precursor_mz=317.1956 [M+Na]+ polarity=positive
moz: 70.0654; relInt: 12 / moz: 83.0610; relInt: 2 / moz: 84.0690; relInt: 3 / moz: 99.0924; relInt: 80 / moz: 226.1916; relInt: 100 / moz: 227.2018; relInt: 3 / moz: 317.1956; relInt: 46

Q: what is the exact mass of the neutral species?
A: 294.2056
Q: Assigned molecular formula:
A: C15H26N4O2
Q: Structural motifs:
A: tertiary amine; urea; piperazine
Q: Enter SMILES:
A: CC(NC(=O)N1CCN(Cc2ccon2)CC1)C(C)(C)C
Q: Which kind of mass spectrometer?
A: Bruker timsTOF Pro 2
Q: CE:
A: 20/40/60 eV combined
Q: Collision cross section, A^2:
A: 174.7
